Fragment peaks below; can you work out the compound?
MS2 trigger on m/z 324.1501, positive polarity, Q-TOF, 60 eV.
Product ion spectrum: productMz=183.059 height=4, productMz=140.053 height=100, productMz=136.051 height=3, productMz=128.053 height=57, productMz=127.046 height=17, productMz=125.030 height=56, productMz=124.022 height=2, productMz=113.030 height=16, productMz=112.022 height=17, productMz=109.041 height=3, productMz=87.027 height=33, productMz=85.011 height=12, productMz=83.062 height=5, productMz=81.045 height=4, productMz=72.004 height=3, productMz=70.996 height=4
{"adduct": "[M+H]+", "formula": "C14H21N5O2S", "smiles": "C(COC)n1cc(NC(=O)NCCc2ncc(CC)s2)cn1", "name": "3-[2-(5-ethyl-1,3-thiazol-2-yl)ethyl]-1-[1-(2-methoxyethyl)-1H-pyrazol-4-yl]urea"}
